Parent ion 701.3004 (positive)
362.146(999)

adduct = [2M+Na]+
neutral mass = 339.1558
formula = C17H20F3N3O
instrument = Bruker timsTOF Pro 2
collision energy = 40 eV
ccs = 246.1
